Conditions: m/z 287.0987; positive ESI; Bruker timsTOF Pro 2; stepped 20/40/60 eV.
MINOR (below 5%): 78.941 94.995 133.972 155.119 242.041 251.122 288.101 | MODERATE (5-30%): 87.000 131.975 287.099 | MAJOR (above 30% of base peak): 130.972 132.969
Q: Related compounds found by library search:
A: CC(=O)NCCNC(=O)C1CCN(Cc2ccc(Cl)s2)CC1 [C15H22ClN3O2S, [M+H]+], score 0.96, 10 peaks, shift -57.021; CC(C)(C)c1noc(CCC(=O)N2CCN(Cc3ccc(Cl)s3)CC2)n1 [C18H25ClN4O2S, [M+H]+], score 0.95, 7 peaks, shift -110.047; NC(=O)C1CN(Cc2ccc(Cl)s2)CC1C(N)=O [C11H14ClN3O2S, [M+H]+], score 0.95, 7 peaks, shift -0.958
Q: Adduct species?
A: [M+H]+
Q: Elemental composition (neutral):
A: C13H19ClN2OS
Q: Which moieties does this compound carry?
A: amide, tertiary amine, piperidine, thiophene, aryl chloride
Q: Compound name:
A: 1-[(5-chlorothiophen-2-yl)methyl]-N-ethylpiperidine-4-carboxamide
Q: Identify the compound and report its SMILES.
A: C1CC(C(=O)NCC)CCN1Cc1ccc(Cl)s1
